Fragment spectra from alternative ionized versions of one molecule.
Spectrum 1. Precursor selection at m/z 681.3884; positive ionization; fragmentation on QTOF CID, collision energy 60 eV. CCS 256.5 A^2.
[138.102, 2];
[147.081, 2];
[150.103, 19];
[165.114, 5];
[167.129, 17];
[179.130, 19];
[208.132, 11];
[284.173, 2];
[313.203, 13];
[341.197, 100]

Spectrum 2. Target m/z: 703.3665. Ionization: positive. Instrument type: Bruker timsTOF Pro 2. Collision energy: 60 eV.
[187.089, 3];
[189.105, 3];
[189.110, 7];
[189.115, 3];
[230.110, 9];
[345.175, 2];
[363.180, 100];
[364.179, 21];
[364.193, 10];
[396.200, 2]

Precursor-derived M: 340.1906 from 681.3884 as [2M+H]+, 340.1886 from 703.3665 as [2M+Na]+.
1. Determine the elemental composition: C19H24N4O2
2. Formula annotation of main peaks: from the [2M+Na]+ precursor, 363.180 C19H24N4NaO2+
3. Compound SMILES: n1nc(CNC(=O)COc2ccc3c(c2)CCC3)n2c1CCCCC2
